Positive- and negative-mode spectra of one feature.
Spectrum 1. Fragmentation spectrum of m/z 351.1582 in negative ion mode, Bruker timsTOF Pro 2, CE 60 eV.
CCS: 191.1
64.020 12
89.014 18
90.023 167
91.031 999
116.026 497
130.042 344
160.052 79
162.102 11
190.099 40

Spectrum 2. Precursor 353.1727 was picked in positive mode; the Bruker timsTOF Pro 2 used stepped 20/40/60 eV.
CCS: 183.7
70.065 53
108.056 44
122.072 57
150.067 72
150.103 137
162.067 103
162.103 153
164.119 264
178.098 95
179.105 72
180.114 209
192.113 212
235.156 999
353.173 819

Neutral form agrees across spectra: 352.1655 from 351.1582 as [M-H]-, 352.1654 from 353.1727 as [M+H]+.
formula: C18H20N6O2
fragments: from the [M-H]- precursor, 160.052 C8H6N3O-, 130.042 C7H4N3-, 116.026 C6H2N3-, 91.031 C5H3N2-, 90.023 C5H2N2-
smiles: N#Cc1c[nH]c(C(=O)N2CCOC(c3ccnc(N4CCCC4)n3)C2)c1
